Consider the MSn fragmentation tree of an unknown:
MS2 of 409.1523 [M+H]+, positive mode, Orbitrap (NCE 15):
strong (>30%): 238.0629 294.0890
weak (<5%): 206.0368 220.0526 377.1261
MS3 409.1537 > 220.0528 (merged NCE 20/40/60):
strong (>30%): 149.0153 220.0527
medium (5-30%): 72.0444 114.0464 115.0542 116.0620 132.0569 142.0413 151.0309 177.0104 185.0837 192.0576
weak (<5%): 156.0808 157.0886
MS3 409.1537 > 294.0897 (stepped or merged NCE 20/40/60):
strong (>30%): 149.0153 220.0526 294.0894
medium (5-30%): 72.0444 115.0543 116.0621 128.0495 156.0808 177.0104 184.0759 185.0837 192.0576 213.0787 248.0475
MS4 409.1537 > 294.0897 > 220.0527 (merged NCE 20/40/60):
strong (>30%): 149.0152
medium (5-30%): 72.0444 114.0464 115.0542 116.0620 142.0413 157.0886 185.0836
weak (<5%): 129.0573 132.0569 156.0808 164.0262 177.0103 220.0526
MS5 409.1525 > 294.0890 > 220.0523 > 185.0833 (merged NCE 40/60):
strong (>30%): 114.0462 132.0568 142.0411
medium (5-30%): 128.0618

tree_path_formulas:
C20H26ClN2O5+ -(C8H15NO4)-> C12H11ClNO+
C20H26ClN2O5+ -(C5H9NO2)-> C15H17ClNO3+ -(C3H6O2)-> C12H11ClNO+ -(Cl)-> C12H11NO+
{"formula": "C20H25ClN2O5", "smiles": "c1ccc(C2C(C(=O)OC)=C(C)NC(COCCN)=C2C(=O)OCC)c(Cl)c1", "name": "Levamlodipine"}
